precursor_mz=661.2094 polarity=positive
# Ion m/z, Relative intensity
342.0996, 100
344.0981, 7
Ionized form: [2M+Na]+. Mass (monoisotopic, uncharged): 319.1103. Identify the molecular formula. C14H17N5O2S. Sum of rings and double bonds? 9. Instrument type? Bruker timsTOF Pro 2. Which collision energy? stepped 20/40/60 eV. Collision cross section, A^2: 264.5.
